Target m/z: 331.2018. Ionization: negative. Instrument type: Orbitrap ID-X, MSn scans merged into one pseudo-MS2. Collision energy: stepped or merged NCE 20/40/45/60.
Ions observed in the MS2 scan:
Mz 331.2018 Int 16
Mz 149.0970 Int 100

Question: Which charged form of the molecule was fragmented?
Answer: [M-H]-
Question: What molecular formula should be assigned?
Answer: C19H28N2O3
Question: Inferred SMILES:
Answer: Cc1ccc(C(C)C)c(OCC(=O)NNC(=O)C2CCCCC2)c1
